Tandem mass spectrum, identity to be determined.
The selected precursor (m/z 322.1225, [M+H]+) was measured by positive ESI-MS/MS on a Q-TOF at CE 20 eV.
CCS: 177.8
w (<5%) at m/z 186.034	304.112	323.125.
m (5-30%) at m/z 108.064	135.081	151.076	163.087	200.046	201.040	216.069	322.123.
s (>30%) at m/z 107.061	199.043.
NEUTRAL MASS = 321.1147
PRECURSOR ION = C15H20N3O3S+
NEUTRAL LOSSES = H2O (water) to 304.112
FORMULA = C15H19N3O3S
RDBE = 8
GROUPS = sulfonamide, benzene ring
SMILES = O=S(=O)(NC(C)c1cnccn1)c1ccc(OCC)c(C)c1
